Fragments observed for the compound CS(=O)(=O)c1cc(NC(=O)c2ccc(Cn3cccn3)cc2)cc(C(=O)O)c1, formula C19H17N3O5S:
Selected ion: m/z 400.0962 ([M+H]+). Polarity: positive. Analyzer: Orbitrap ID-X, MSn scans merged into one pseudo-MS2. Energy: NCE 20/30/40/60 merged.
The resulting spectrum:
```text
63.023|6
64.031|3
66.046|5
89.038|32 <C7H5+>
90.046|72 <C7H6+>
118.041|100 <C8H6O+>
122.036|3
135.044|5
180.081|4
225.079|7
253.073|2 <C15H11NO3+>
304.064|9 <C15H14NO4S+>
332.059|34 <C16H14NO5S+>
350.069|22
400.096|26 <C19H18N3O5S+>
```
